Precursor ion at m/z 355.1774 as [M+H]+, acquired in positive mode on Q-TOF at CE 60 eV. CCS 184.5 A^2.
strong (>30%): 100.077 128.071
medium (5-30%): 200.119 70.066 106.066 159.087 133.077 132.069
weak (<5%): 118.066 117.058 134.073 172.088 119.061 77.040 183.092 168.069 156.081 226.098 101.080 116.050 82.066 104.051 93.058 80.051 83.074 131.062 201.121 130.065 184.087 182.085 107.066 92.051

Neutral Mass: 354.1692
Precursor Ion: C19H23N4O3+
Fragments: 200.119 C12H14N3+; 128.071 C6H10NO2+; 100.077 C5H10NO+
Diagnostic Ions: 77.040 = phenyl; 70.066 = pyrrolinium (proline/pyrrolidine immonium)
Formula: C19H22N4O3
Rdbe: 11
Groups: carboxylic acid, amide, tertiary amine, benzene ring, pyrrolidine, pyrazole
Smiles: O=C(CN1CCCC1C(=O)O)Nc1cc(C2CC2)nn1-c1ccccc1
